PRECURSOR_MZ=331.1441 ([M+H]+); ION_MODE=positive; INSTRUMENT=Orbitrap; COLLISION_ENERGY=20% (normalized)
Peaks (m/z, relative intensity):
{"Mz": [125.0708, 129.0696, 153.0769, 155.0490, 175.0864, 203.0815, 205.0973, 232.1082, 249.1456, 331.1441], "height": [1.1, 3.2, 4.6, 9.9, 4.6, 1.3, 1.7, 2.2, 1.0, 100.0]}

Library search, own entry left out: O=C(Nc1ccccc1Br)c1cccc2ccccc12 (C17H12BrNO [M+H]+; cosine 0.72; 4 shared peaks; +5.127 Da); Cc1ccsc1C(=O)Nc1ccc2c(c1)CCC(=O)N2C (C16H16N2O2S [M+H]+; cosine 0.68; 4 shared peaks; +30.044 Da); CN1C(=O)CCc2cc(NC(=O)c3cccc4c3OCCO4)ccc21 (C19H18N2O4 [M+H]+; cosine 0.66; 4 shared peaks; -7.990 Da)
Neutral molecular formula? C21H18N2O2
Structure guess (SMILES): c1cc(C(=O)Nc2ccc3c(c2)CCC(=O)N3C)c2ccccc2c1
